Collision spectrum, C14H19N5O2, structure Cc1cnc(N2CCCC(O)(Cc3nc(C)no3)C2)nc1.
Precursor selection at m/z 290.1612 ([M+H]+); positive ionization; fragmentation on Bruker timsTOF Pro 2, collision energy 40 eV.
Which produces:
strong (>30%): 188.119 203.130
medium (5-30%): 122.072 186.104 110.072 162.104 148.088 160.088
